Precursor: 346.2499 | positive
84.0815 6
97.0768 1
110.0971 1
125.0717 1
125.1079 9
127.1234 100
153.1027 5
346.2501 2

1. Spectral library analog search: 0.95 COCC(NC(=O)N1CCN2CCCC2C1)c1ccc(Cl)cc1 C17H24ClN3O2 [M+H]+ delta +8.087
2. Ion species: [M+H]+
3. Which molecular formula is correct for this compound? C20H31N3O2
4. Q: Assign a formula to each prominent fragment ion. 153.1027 C8H13N2O+, 127.1234 C7H15N2+, 125.1079 C7H13N2+, 84.0815 C5H10N+
5. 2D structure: CC(C)(CO)C(CNC(=O)N1CCN2CCCC2C1)c1ccccc1
6. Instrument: Bruker timsTOF Pro 2
7. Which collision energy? 20/40/60 eV combined
8. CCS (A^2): 183.3
